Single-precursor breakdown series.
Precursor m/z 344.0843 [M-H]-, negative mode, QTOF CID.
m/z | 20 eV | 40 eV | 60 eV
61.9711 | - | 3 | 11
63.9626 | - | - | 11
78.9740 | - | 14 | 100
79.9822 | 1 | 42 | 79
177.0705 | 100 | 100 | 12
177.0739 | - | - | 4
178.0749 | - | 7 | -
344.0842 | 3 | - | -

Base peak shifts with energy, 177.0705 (C6H13N2O2S-) first, then 78.9740 (HNO2S-) at the top of the ramp.
1. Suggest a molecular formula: C14H20ClN3O3S
2. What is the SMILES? NS(=O)(=O)CC1CCN(C(=O)NCc2cccc(Cl)c2)CC1
3. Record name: N-[(3-chlorophenyl)methyl]-4-(sulfamoylmethyl)piperidine-1-carboxamide
